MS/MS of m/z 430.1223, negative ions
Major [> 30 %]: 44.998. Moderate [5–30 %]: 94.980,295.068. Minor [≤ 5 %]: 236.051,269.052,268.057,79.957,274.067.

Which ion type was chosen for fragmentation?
[M+HCOO]-
What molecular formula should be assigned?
C20H17F2N3O3
Which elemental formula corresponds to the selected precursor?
C21H18F2N3O5-
What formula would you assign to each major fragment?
44.998 CHO2-
Resolved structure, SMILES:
O=C(O)c1cn(-c2ccc(F)cc2)c2cc(N3CCNCC3)c(F)cc2c1=O
Give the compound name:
Sarafloxacin
MS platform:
Orbitrap ID-X
Energy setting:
60% (normalized)
